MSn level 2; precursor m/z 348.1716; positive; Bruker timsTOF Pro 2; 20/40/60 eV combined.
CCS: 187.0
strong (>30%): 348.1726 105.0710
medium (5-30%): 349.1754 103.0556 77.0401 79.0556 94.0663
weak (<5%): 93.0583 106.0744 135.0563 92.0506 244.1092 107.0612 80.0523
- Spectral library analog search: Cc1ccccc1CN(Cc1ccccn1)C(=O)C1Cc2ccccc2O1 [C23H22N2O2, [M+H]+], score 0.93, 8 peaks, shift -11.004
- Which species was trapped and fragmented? [M+H]+
- Neutral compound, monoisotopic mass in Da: 347.1634
- Candidate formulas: C15H27Cl2N5 (-0.1 ppm), C10H26FN5O5S (+1.3 ppm), C11H22FN9OS (-2.5 ppm), C21H21N3O2 (+2.7 ppm), C12H24F3N3O5 (-7.1 ppm); 51 CHNOPSFCl formulas within 10 ppm
- Formula: C21H21N3O2
- Any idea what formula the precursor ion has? C21H22N3O2+
- Which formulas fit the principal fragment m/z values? 135.0563 C7H7N2O+, 105.0710 C8H9+, 103.0556 C8H7+, 94.0663 C6H8N+, 93.0583 C6H7N+, 79.0556 C6H7+, 77.0401 C6H5+
- Anyone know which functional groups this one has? amide, benzene ring, pyridine
- Proposed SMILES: Cc1ccccc1CN(Cc1cccnc1)C(=O)c1cc(C2CC2)on1
